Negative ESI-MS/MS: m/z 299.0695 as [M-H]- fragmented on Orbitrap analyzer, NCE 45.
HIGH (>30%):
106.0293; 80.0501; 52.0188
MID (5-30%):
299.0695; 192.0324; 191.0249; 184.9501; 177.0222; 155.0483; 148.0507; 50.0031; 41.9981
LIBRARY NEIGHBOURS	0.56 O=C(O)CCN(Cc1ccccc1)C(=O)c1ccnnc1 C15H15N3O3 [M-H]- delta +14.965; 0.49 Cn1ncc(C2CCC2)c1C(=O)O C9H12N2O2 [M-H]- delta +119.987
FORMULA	C15H13ClN4O
FRAGMENTS	177.0222 C9H6ClN2-, 155.0483 C9H5N3-, 106.0293 C6H4NO-, 80.0501 C5H6N-, 52.0188 C3H2N-, 50.0031 C3N-, 41.9981 CNO-
SMILES	N#CC1(CC(=O)Nc2ccn(-c3ccccc3Cl)n2)CC1
NAME	N-[1-(2-chlorophenyl)-1H-pyrazol-3-yl]-2-(1-cyanocyclopropyl)acetamide
